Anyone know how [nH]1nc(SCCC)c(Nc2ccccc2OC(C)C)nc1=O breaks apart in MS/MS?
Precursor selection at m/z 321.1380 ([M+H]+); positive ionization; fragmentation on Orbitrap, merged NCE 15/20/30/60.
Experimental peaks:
|质荷比|相对强度|归属|
|---:|---:|---:|
|279.0907|100|C12H15N4O2S+|
|321.1377|54|C15H21N4O2S+|
|120.0443|22||
|237.0439|21|C9H9N4O2S+|
|160.0504|19||
|118.0068|6||
|148.0630|5||
|164.0164|5||
